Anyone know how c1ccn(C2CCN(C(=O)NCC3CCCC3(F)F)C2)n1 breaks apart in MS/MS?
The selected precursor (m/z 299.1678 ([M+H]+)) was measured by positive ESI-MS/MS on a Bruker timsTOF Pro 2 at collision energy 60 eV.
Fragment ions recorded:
strong (>30%): 69.0457 [C3H5N2+] 70.0661 [C4H8N+] 77.0398 81.0453 94.0655 [C6H8N+] 121.0765 [C7H9N2+]
medium (5-30%): 78.0346 106.0530 [C6H6N2+]
Collision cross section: 162.9
